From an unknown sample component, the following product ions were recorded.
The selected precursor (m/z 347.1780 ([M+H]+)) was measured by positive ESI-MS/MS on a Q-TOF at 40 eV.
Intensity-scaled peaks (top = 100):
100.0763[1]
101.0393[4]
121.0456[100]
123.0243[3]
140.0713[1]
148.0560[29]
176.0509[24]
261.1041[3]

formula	C19H23FN2O3
smiles	OC1CCCC1C1COCCN1Cc1coc(-c2ccc(F)cc2)n1
name	2-(4-{[2-(4-fluorophenyl)-1,3-oxazol-4-yl]methyl}morpholin-3-yl)cyclopentan-1-ol
